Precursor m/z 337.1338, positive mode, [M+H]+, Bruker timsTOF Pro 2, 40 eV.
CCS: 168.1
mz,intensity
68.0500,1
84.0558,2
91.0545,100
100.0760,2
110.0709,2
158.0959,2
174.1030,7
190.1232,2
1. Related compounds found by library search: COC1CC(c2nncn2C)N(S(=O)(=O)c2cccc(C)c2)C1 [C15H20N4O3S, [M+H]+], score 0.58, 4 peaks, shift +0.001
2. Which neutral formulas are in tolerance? C15H20N4O3S (+2.7 ppm), C11H19F2N6O2P (-3.0 ppm), C8H23ClFN6O3P (+7.0 ppm), C11H24Cl2F2N4O (-8.9 ppm); 65 CHNOPSFCl formulas within 10 ppm
3. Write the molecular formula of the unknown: C15H20N4O3S
4. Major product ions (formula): 91.0545 C7H7+
5. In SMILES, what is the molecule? COC1CC(c2nncn2C)N(S(=O)(=O)Cc2ccccc2)C1
6. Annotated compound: 3-[(2S,4R)-4-methoxy-1-phenylmethanesulfonylpyrrolidin-2-yl]-4-methyl-4H-1,2,4-triazole
